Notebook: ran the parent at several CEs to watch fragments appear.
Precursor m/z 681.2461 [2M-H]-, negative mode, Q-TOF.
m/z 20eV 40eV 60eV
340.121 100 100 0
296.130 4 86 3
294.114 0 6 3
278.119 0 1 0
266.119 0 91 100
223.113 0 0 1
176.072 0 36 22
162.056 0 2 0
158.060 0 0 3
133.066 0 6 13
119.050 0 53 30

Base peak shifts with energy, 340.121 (C19H18NO5-) first, then 266.119 (C17H16NO2-) at the top of the ramp.
Q: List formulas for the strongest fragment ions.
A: 340.121 C19H18NO5-; 296.130 C18H18NO3-; 266.119 C17H16NO2-; 176.072 C10H10NO2-; 133.066 C9H9O-; 119.050 C8H7O-
Q: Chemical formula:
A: C19H19NO5
Q: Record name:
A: 5-{[(3,4-dihydro-2H-1-benzopyran-4-yl)formamido]methyl}-2-methoxybenzoic acid
Q: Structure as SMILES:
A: COc1ccc(CNC(=O)C2CCOc3ccccc32)cc1C(=O)O
